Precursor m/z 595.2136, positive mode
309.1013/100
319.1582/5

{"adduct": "[2M+Na]+", "neutral_mass": "286.1118", "formula": "C16H15FN2O2", "fragments": "309.1013 C16H15FN2NaO2+", "instrument": "Bruker timsTOF Pro 2", "collision_energy": "20 eV", "ccs": "249.2"}
